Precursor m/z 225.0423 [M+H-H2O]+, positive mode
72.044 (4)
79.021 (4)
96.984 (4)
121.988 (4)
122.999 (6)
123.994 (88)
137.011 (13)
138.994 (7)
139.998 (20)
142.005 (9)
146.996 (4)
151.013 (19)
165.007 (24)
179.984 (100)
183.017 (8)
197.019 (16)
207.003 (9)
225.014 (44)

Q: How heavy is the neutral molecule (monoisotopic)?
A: 242.0458
Q: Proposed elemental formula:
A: C10H11ClN2O3
Q: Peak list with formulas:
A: 179.984 C8H3ClNO2+; 142.005 C6H5ClNO+; 123.994 C6H3ClN+
Q: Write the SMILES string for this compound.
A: CN(C)C(=O)Nc1ccc(Cl)c(C(=O)O)c1
Q: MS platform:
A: Orbitrap ID-X
Q: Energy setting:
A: stepped or merged NCE 20/30/60
